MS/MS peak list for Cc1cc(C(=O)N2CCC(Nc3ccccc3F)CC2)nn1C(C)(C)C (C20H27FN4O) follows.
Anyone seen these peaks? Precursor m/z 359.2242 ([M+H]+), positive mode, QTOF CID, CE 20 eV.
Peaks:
abundant (above 30% of base peak): 303.1621 [C16H20FN4O+] 192.1136 [C10H14N3O+] 359.2246 [C20H28FN4O+] | less abundant (5-30%): 84.0808 [C5H10N+] 220.0885 138.0666 [C6H8N3O+] 276.1503 109.0400 [C5H5N2O+] | low abundance (below 5%): 248.1756 [C14H22N3O+]
CCS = 194.8
